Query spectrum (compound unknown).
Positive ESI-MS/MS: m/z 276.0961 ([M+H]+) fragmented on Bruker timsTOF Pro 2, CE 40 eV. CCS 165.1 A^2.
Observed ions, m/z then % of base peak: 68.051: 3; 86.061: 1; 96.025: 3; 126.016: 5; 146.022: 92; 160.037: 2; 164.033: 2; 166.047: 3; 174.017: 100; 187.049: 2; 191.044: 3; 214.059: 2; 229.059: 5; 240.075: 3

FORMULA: C11H12F3N3O2
GROUPS: amide; alcohol; secondary amine; pyridine; pyrrolidine; trifluoromethyl
NAME: rac-N-[(3R,4S)-4-hydroxypyrrolidin-3-yl]-6-(trifluoromethyl)pyridine-3-carboxamide
SMILES: C1(O)CNCC1NC(=O)c1ccc(C(F)(F)F)nc1
